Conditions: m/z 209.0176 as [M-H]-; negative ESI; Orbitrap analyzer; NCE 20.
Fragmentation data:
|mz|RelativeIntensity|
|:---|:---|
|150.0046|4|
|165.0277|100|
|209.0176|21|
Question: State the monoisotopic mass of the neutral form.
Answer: 210.0252
Question: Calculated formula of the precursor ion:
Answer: C6H4F3N2O3-
Question: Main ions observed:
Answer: 165.0277 C5H4F3N2O-, 150.0046 C4HF3N2O-
Question: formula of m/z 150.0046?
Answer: C4HF3N2O-
Question: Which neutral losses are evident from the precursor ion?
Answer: CO2 (carbon dioxide) to 165.0277
Question: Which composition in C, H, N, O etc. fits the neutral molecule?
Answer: C6H5F3N2O3
Question: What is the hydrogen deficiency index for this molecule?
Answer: 4
Question: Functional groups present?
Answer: carboxylic acid; lactam; trifluoromethyl
Question: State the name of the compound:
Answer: 2-[5-oxo-3-(trifluoromethyl)-4,5-dihydro-1H-pyrazol-1-yl]acetic acid
Question: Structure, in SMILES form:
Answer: O=C(O)CN1N=C(C(F)(F)F)CC1=O
